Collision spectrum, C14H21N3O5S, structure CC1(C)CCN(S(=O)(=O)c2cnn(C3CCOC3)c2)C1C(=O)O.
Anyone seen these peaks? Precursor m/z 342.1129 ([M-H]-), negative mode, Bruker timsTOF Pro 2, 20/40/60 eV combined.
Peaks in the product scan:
| peak_mz | Relative % | annotation |
| ----- | ----- | ----- |
| 137.072 | 63 | C7H9N2O- |
| 201.034 | 51 | C7H9N2O3S- |
| 228.081 | 7 | C9H14N3O2S- |
| 271.112 | 6 | C12H19N2O3S- |
| 342.113 | 100 | C14H20N3O5S- |
